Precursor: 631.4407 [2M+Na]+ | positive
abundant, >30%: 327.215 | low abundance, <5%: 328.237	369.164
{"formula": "C17H28N4O", "fragments": "327.215 C17H28N4NaO+", "instrument": "Bruker timsTOF Pro 2", "collision_energy": "40 eV"}
